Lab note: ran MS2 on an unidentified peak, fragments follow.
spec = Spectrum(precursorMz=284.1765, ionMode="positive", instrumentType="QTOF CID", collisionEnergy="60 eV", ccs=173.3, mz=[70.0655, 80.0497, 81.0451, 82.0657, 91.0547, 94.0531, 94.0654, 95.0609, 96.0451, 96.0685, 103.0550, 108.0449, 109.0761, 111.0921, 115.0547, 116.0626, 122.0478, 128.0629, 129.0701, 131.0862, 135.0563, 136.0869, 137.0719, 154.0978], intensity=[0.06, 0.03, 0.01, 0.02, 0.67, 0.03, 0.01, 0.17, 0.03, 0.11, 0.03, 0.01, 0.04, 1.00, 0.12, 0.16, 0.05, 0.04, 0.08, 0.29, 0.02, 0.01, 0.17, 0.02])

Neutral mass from [M+H]+: 284.1765 - 1.0073 = 283.1692 Da.
Note: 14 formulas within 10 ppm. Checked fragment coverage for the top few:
C14H22FN3O2 -1.3 ppm, 94%
C17H21N3O +2.7 ppm, 100%
C10H18FN9 +8.1 ppm, 91%
C14H25N3OS -9.2 ppm, 92%
Note: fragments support C17H21N3O best. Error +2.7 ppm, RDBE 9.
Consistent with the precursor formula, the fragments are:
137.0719 C7H9N2O+, loss of C10H13N
131.0862 C10H11+, loss of C7H11N3O
116.0626 C9H8+, loss of C8H14N3O
115.0547 C9H7+, loss of C8H15N3O
111.0921 C6H11N2+, loss of C11H11NO
95.0609 C5H7N2+, loss of C12H15NO
91.0547 C7H7+, loss of C10H15N3O; benzyl/tropylium
Which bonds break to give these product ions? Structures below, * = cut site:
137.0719 *C(=O)c1c(C)nn(C)c1C
131.0862 *C1CCCc2ccccc21
116.0626 *CCCc1ccccc1*
115.0547 *CCCc1ccccc1*
The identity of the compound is Cc1nn(C)c(C)c1C(=O)NC1CCCc2ccccc21, formula C17H21N3O.
